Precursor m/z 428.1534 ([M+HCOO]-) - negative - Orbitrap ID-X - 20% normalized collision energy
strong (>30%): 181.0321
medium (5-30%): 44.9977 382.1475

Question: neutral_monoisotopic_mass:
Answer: 383.1555
Question: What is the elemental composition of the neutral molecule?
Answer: C22H25NO3S
Question: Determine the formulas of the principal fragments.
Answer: 382.1475 C22H24NO3S-; 181.0321 C9H9O2S-
Question: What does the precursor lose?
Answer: CH2O2 (formic acid from the adduct) to 382.1475
Question: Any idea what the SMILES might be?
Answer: Cc1cccc(C2(NC(=O)C3CCS(=O)(=O)c4ccccc43)CCCC2)c1
